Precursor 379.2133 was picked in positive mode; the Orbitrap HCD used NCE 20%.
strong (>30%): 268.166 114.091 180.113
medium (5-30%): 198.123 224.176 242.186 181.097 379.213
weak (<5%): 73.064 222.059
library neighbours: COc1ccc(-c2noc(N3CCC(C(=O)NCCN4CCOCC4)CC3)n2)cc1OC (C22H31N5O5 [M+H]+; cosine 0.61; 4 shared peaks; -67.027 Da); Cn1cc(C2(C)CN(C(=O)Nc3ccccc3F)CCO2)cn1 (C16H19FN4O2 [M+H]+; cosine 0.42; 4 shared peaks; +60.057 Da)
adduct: [M+H]+
candidate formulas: C18H31FO7 (+1.7 ppm), C19H27FN4O3 (-1.8 ppm), C14H30F4N4OS (-4.3 ppm); 27 CHNOPSFCl formulas within 5 ppm
formula: C19H27FN4O3
fragments: 268.166 C13H22N3O3+, 242.186 C12H24N3O2+, 224.176 C12H22N3O+, 198.123 C9H16N3O2+, 181.097 C9H13N2O2+, 180.113 C9H14N3O+, 114.091 C6H12NO+, 73.064 C4H9O+
smiles: CC(C)C(=O)NCCNC(=O)C1CCCN(C(=O)Nc2ccccc2F)C1
